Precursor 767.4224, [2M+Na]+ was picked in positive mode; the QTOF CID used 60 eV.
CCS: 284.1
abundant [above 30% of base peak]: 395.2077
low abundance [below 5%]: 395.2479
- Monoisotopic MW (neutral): 372.2161
- Neutral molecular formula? C20H28N4O3
